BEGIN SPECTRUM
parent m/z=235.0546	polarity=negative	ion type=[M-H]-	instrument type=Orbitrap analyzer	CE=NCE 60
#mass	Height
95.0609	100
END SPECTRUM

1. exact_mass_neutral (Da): 236.0619
2. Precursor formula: C11H11N2O2S-
3. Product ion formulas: 95.0609 C5H7N2-
4. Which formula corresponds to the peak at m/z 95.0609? C5H7N2-
5. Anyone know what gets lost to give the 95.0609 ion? C6H4O2S
6. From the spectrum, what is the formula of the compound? C11H12N2O2S
7. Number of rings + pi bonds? 7
8. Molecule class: Organoheterocyclic compounds > Thiophenes > Thiophene carboxylic acids and derivatives
9. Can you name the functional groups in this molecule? carboxylic acid; thiophene; pyrazole
10. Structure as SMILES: Cc1cc(C)n(Cc2csc(C(=O)O)c2)n1
